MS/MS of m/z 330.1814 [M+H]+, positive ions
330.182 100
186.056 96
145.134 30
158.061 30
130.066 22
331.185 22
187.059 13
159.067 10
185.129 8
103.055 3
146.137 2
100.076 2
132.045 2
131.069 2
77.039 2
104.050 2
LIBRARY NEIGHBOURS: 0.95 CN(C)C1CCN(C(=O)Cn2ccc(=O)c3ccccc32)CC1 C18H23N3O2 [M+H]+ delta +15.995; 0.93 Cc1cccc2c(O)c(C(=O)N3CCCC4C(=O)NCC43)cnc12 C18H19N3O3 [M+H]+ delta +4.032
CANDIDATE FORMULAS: C18H23N3O3 (+0.6 ppm), C15H27ClF3NO (+2.4 ppm), C12H25F2N3O5 (-6.4 ppm), C12H28ClN3O5 (+7.2 ppm), C13H29FNO5P (-7.9 ppm); 35 CHNOPSFCl formulas within 10 ppm
FORMULA: C18H23N3O3
FRAGMENTS: 186.056 C11H8NO2+; 185.129 C9H17N2O2+; 158.061 C10H8NO+; 145.134 C7H17N2O+; 130.066 C9H8N+
DIAGNOSTIC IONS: 100.076 = methylene-morpholinium
SMILES: CN(C)CC1CN(C(=O)Cn2ccc(=O)c3ccccc32)CCO1
INSTRUMENT: Bruker timsTOF Pro 2
COLLISION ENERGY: 20/40/60 eV combined
CCS: 166.7
